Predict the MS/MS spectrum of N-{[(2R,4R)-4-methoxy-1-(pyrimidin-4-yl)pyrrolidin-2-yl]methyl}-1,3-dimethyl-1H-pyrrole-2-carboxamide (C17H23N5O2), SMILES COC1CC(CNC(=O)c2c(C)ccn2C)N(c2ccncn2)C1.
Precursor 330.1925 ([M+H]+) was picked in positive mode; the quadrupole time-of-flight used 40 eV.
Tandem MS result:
strong (>30%): 109.0415 120.0570 122.0600 137.0599 192.1159
medium (5-30%): 94.0659 96.0818 98.0726 152.0824 178.0984 221.1494 223.1509
